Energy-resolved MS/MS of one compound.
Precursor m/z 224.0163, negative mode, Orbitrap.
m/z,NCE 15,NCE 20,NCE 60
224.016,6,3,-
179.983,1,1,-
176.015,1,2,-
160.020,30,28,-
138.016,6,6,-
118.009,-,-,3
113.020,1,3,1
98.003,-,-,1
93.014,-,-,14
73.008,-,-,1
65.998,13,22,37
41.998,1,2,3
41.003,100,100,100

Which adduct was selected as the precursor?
[M-H]-
For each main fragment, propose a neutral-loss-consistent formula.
160.020 C9H3FNO-; 93.014 C6H2F-; 65.998 C3NO-
Which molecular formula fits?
C10H5F2NO3
Suggested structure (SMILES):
O=C(O)c1cc(-c2c(F)cccc2F)no1
